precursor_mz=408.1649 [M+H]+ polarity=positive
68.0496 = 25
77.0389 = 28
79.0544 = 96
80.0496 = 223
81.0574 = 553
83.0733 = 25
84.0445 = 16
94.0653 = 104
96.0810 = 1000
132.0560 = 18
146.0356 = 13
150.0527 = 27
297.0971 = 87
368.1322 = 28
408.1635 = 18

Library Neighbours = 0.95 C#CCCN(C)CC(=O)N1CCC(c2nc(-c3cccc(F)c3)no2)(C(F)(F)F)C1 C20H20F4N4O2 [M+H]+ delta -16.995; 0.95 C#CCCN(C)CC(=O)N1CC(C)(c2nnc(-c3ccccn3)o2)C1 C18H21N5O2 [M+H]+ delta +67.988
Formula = C19H20F3N5O2
Fragments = 297.0971 C13H12F3N4O+, 96.0810 C6H10N+, 94.0653 C6H8N+, 80.0496 C5H6N+, 79.0544 C6H7+
Groups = amide; tertiary amine; pyridine; pyrrolidine; trifluoromethyl; alkyne
Smiles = C#CCCN(C)CC(=O)N1CCC(c2nc(-c3ccccn3)no2)(C(F)(F)F)C1
Instrument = Bruker timsTOF Pro 2
Collision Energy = 40 eV
Ccs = 183.9
